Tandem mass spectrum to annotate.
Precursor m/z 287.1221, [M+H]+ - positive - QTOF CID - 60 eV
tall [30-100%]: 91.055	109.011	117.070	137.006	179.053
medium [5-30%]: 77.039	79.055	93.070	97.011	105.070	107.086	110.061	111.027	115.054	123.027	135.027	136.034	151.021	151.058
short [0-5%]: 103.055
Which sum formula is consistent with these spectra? C16H18N2OS. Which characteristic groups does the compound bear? amide, pyridine, thiophene. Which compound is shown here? 5-methyl-N-(3-methylpyridin-4-yl)-4,5,6,7-tetrahydro-1-benzothiophene-2-carboxamide. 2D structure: Cc1cnccc1NC(=O)c1cc2c(s1)CCC(C)C2.
